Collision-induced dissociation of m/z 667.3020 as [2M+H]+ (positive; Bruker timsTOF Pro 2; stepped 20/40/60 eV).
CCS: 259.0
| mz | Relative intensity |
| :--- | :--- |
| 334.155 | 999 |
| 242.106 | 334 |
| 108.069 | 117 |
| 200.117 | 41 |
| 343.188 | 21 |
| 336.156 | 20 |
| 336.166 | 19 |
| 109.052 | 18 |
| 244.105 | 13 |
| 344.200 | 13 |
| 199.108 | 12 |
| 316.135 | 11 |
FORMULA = C20H19N3O2
PRECURSOR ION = C40H39N6O4+
FRAGMENTS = 334.155 C20H20N3O2+; 200.117 C12H14N3+; 108.069 C6H8N2+
SMILES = O=C(Cc1cccc(O)c1)Nc1ccc(NCc2ccccn2)cc1
